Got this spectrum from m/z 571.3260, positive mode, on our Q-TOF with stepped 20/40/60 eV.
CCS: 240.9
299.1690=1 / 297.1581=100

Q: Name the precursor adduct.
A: [2M+Na]+
Q: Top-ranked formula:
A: C16H22N2O2
Q: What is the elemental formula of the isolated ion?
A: C32H44N4NaO4+
Q: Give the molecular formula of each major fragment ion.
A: 297.1581 C16H22N2NaO2+
Q: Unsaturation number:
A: 7
